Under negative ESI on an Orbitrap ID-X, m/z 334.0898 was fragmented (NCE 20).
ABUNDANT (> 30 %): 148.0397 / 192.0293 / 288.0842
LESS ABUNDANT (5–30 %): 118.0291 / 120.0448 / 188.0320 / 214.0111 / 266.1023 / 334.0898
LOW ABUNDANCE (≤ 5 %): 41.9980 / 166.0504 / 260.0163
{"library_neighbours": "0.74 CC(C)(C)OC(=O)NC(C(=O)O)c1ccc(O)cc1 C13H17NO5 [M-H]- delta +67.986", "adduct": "[M+HCOO]-", "neutral_mass": "289.0926", "formula": "C13H14F3NO3", "fragments": "288.0842 C13H13F3NO3-; 148.0397 C8H6NO2-; 120.0448 C7H6NO-", "smiles": "CC(C)(C)OC(=O)Nc1cc(C=O)cc(C(F)(F)F)c1"}
